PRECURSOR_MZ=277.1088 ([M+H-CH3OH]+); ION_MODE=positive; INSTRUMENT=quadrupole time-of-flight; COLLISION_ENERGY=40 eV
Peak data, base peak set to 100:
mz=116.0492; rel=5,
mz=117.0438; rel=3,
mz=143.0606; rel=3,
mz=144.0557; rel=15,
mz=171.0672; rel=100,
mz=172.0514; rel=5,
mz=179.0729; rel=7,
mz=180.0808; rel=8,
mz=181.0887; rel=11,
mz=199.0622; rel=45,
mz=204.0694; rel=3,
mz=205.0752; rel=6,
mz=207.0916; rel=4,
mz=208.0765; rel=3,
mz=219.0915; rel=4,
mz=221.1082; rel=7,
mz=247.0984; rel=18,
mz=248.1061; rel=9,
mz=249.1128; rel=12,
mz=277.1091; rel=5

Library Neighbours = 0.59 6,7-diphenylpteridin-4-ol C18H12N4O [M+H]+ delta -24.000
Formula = C17H16N4O2
Fragments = 249.1128 C15H13N4+; 247.0984 C15H11N4+; 199.0622 C10H7N4O+; 171.0672 C9H7N4+; 144.0557 C8H6N3+
Rdbe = 12
Smiles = COC(C(=O)Nc1cccc(-c2nnc[nH]2)c1)c1ccccc1
Name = 2-methoxy-2-phenyl-N-[3-(4H-1,2,4-triazol-3-yl)phenyl]acetamide
